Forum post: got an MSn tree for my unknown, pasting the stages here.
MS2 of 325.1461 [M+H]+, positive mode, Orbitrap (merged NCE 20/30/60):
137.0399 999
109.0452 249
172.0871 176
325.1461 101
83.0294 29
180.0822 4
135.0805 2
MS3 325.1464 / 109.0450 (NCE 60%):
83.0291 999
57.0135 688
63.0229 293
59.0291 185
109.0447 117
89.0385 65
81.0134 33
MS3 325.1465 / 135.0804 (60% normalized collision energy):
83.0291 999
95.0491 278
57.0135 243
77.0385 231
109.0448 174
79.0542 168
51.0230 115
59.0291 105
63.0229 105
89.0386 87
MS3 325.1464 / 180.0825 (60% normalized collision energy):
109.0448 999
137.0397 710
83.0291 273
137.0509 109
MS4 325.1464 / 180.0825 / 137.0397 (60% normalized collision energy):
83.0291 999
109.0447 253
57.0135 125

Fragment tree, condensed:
C18H18FN4O+, minus C11H12N4O gives C7H6F+
C18H18FN4O+, minus C8H7N3 gives C10H11FNO+, minus C2H5N gives C8H6FO+
Question: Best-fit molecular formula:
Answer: C18H17FN4O
Question: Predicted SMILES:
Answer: Cc1cccc(C(=O)NCCc2cnn(-c3ccccc3)n2)c1F
